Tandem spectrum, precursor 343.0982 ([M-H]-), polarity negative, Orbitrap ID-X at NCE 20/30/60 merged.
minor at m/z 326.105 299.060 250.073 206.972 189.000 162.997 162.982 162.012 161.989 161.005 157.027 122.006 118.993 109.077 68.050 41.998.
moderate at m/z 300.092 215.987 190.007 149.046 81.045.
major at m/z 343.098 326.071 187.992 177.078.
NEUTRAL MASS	344.1055
FORMULA	C15H16N6O2S
SMILES	CCn1nc(C)cc1C(=O)Nc1nc(-c2c[nH]c(C(N)=O)c2)cs1
